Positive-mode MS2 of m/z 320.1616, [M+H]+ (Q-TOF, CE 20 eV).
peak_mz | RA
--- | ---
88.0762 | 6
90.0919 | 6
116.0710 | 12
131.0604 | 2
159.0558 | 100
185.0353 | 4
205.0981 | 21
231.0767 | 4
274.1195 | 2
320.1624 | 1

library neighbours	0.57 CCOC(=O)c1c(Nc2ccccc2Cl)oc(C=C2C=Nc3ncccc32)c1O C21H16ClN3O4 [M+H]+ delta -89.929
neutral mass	319.1532
candidate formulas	C19H20F3N (-1.4 ppm), C16H21N3O4 (+3.5 ppm), C12H25F3NO3P (+6.0 ppm); 32 CHNOPSFCl formulas within 10 ppm
formula	C16H21N3O4
smiles	c12ccccc1c(NC(=O)N(CC)CCO)c(C(=O)OCC)[nH]2
name	ethyl 3-{[ethyl(2-hydroxyethyl)carbamoyl]amino}-1H-indole-2-carboxylate
